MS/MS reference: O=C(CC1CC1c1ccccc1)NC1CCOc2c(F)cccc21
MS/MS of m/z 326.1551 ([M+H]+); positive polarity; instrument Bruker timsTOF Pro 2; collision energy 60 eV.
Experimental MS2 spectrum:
<peak mz="151.056" i="11"/>, <peak mz="134.097" i="4"/>, <peak mz="131.086" i="4"/>, <peak mz="131.050" i="3"/>, <peak mz="123.061" i="39"/>, <peak mz="117.070" i="21"/>, <peak mz="115.055" i="12"/>, <peak mz="103.055" i="100"/>, <peak mz="102.047" i="2"/>, <peak mz="97.045" i="3"/>, <peak mz="91.055" i="36"/>, <peak mz="77.039" i="24"/>
CCS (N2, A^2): 179.5
